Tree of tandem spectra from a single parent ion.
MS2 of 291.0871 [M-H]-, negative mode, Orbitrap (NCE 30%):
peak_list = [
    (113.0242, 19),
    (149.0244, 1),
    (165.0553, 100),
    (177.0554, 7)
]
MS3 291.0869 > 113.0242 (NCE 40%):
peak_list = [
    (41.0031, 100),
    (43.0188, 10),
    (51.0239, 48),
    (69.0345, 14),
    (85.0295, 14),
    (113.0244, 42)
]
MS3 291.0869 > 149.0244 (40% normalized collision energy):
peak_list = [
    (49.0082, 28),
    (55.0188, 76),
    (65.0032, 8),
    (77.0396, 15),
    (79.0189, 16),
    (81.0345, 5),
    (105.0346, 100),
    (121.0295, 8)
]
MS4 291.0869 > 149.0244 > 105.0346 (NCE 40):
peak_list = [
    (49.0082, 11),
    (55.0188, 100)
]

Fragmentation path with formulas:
C15H15O6- -(C10H10O3)-> C5H5O3-
C15H15O6- -(C7H10O3)-> C8H5O3- -(CO2)-> C7H5O-
formula: C15H16O6
name: Peniphenone D
smiles: CC(=O)c1cc(C)c(O)c(CC2=C(O)C(C)OC2=O)c1O
reported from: Penicillium dipodomyicola
